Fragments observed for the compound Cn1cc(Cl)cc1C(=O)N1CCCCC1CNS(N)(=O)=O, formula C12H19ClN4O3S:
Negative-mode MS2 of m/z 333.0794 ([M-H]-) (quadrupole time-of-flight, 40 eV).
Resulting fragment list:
333.081  5.3 <C12H18ClN4O3S->
254.108  46.7 <C12H17ClN3O->
252.091  2.4 <C12H15ClN3O->
240.092  5.1 <C11H15ClN3O->
157.017  2.3 <C6H6ClN2O->
139.088  2.9 <C7H11N2O->
114.011  100.0 <C5H5ClN->
106.992  2.6 <CH3N2O2S->
94.992  77.4 <H3N2O2S->
79.982  32.3 <H2NO2S->
78.974  27.4 <HNO2S->
77.966  55.7 <NO2S->
